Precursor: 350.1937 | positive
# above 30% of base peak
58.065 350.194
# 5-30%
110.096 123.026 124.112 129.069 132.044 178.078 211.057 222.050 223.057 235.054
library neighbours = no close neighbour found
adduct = [M+H-H2O]+
formula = C23H29NOS
rdbe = 10
groups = alcohol; tertiary amine; thioether; benzene ring
smiles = CN(C)CC1CCCCC1C1(O)c2ccccc2CSc2ccccc21
instrument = Orbitrap ID-X
collision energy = merged NCE 20/45/60
